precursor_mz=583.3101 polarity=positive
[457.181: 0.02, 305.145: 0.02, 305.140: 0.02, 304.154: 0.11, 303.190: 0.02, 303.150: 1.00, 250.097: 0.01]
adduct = [2M+Na]+
neutral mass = 280.1609
formula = C15H24N2OS
fragments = 303.150 C15H24N2NaOS+
instrument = Bruker timsTOF Pro 2
collision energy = 20/40/60 eV combined
ccs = 242.6
